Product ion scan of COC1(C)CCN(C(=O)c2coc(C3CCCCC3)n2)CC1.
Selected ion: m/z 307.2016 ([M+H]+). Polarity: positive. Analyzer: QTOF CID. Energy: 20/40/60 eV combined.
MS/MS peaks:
79.054; 3,
81.070; 7,
83.086; 4,
95.086; 8,
96.008; 9,
150.092; 11,
178.087; 100,
195.113; 30,
196.106; 7,
207.114; 51,
275.176; 60,
307.203; 14
CCS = 179.0
